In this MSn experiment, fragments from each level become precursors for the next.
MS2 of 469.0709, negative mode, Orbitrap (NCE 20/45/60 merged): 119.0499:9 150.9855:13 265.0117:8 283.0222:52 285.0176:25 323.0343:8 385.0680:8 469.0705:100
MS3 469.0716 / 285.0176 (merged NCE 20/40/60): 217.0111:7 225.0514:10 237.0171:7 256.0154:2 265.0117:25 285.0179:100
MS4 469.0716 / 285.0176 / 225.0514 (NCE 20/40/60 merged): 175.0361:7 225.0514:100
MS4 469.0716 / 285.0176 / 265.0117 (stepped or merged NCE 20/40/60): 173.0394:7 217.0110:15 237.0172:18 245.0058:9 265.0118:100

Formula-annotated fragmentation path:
C25H16F3O4S-, minus C6H10F2O4 gives C19H6FS-, minus FH gives C19H5S-
- Adduct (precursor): [M-H]-
- Formula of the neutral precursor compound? C25H17F3O4S
- Into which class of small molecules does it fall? Cinnamic acids and derivatives / Cinnamic acids
- Structure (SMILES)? CC(F)(F)c1cc(F)ccc1-c1sc2cc(O)ccc2c1Oc1ccc(C=CC(=O)O)cc1
